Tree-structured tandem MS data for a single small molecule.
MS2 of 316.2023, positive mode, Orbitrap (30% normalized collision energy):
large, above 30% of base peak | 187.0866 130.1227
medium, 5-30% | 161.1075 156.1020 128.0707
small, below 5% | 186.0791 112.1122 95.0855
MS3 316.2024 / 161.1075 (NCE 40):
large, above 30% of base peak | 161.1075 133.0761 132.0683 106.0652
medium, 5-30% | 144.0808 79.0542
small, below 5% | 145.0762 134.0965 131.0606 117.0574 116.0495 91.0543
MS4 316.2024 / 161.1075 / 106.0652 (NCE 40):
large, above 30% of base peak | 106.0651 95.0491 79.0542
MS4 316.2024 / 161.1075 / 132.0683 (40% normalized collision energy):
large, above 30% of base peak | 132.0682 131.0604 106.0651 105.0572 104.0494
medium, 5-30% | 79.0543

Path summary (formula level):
C18H26N3O2+, minus C8H13NO2 gives C10H13N2+, minus C3H5N gives C7H8N+
C18H26N3O2+, minus C8H13NO2 gives C10H13N2+, minus C2H5 gives C8H8N2+
1. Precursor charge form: [M+H]+
2. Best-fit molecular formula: C18H25N3O2
3. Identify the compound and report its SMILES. CCn1cc(NC(=O)N2CCCCC2CCO)c2ccccc21
